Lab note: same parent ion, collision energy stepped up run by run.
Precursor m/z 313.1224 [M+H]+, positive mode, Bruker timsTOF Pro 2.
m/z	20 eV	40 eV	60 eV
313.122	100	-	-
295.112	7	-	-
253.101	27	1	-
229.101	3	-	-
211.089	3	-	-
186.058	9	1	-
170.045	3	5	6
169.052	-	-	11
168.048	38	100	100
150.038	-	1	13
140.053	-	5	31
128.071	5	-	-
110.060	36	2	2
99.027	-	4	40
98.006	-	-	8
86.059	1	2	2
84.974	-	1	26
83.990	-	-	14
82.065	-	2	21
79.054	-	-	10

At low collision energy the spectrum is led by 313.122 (C14H21N2O4S+); at high energy, 168.048 (C8H10NOS+) takes over.
FORMULA: C14H20N2O4S
SMILES: CC(C)Cc1nc(C(=O)N2CCOC(CC(=O)O)C2)cs1
